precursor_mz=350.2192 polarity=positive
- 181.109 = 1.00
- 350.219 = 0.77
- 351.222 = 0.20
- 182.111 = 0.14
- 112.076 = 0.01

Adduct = [M+H]+
Neutral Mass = 349.2114
Formula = C17H27N5O3
Precursor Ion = C17H28N5O3+
Fragments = 181.109 C8H13N4O+
Groups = amide, tertiary amine, morpholine
Smiles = O=C(CN1CCOC(Cn2cncn2)C1)N1CCOC2CCCCC21
Name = 1-(octahydro-2H-1,4-benzoxazin-4-yl)-2-{2-[(1H-1,2,4-triazol-1-yl)methyl]morpholin-4-yl}ethan-1-one
Instrument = Bruker timsTOF Pro 2
Collision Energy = 20 eV
Ccs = 184.9
